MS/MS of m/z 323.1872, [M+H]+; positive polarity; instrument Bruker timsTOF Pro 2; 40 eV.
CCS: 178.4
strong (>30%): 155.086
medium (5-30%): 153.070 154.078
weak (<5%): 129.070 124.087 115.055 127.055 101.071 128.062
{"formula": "C19H22N4O", "smiles": "CC(NC(=O)CNCCn1cccn1)c1cccc2ccccc12"}
